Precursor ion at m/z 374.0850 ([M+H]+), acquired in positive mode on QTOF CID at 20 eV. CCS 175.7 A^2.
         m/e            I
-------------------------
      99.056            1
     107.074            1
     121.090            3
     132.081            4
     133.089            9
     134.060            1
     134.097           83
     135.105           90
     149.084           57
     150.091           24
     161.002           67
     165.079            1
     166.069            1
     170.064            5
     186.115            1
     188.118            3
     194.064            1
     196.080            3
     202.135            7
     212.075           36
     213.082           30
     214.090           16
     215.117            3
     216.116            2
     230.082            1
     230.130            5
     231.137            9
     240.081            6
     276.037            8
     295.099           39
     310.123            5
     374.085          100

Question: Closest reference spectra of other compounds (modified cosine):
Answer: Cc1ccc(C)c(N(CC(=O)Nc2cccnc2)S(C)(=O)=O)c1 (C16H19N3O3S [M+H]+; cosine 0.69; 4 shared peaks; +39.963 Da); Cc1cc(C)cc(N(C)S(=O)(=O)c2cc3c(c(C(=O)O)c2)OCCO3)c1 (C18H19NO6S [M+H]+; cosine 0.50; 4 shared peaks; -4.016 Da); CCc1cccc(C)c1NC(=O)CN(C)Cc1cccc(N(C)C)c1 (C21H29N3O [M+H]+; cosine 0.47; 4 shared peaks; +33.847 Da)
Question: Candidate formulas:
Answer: C11H20FN3O6S2 (-0.1 ppm), C8H16ClF4N5O5 (+0.3 ppm), C16H14F3NO6 (+1.1 ppm), C14H19N3O5S2 (+3.0 ppm), C17H13F2N5OS (-8.5 ppm); 139 CHNOPSFCl formulas within 10 ppm
Question: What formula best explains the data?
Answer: C14H19N3O5S2
Question: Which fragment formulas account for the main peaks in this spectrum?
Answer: 295.099 C13H17N3O3S+; 214.090 C10H16NO2S+; 213.082 C10H15NO2S+; 212.075 C10H14NO2S+; 161.002 C4H5N2O3S+; 135.105 C9H13N+; 134.097 C9H12N+; 133.089 C9H11N+
Question: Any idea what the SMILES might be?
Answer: Cc1conc1NS(=O)(=O)c1c(C)cc(C)c(NS(C)(=O)=O)c1C
